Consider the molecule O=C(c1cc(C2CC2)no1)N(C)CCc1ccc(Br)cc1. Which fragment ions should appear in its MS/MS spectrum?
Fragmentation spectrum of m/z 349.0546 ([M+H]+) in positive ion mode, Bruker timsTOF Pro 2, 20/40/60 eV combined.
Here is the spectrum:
104.0625; 100
182.9807; 92
349.0551; 46
103.0545; 19
78.0470; 14
108.0449; 8
77.0392; 5
214.0228; 3
CCS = 168.4
